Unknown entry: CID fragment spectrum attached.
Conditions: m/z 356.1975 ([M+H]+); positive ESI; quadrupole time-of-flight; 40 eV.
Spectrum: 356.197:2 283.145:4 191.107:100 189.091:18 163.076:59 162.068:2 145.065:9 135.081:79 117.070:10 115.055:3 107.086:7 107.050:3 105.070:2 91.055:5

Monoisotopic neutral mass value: 355.1896
Precursor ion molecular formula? C20H26N3O3+
Which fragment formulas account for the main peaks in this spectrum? 191.107 C12H15O2+, 163.076 C10H11O2+, 135.081 C9H11O+
Peak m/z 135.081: C9H11O+
Neutral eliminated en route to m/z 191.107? C8H11N3O
Is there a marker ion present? 91.055 = benzyl/tropylium
Empirical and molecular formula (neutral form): C20H25N3O3
Rings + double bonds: 10
Which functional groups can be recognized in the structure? amide; aniline nitrogen; benzene ring; pyridine
Structure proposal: CCOc1cc(CNc2ccnc(C(=O)N(C)C)c2)c2c(c1)CC(C)O2
